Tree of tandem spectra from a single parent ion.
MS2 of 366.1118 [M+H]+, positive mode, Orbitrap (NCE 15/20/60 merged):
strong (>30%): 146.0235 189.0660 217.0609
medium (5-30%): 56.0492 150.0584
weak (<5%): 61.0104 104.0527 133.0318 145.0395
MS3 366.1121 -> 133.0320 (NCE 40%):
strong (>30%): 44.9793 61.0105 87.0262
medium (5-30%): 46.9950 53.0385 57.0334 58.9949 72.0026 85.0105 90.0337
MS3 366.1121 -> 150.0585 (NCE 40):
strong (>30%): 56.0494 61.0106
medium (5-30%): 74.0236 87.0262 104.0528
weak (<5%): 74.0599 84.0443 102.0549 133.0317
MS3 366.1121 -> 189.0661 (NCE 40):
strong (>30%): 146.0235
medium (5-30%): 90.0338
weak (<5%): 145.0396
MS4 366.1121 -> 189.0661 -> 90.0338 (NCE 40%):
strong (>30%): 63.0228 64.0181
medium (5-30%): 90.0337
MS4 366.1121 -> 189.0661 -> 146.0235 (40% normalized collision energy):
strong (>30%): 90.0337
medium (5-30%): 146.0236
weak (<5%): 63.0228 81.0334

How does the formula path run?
C16H20N3O5S+ -(C11H11N3O3)-> C5H9O2S+
C16H20N3O5S+ -(C11H8N2O3)-> C5H12NO2S+
C16H20N3O5S+ -(C6H11NO3S)-> C10H9N2O2+ -(C2H5N)-> C8H4NO2+
Best-fit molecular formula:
C16H19N3O5S
Q: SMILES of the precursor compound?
CSCCC(NC(=O)C(C)n1c(=O)[nH]c2ccccc2c1=O)C(=O)O
Record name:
EiM07-17664
